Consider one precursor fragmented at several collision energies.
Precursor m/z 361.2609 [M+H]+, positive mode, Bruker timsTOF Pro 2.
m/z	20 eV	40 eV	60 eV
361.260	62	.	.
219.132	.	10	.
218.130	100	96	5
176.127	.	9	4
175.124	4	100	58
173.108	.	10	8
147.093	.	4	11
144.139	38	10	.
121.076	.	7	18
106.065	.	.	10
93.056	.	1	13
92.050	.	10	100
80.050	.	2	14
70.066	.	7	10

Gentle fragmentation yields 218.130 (C12H16N3O+) as the main ion, while stronger fragmentation makes 92.050 (C6H6N+) the main ion.
Suggest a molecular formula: C20H32N4O2
What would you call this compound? 3-(2-methylpropoxy)-N-{1-[(pyridin-4-yl)methyl]piperidin-4-yl}pyrrolidine-1-carboxamide
In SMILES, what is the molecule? CC(C)COC1CCN(C(=O)NC2CCN(Cc3ccncc3)CC2)C1
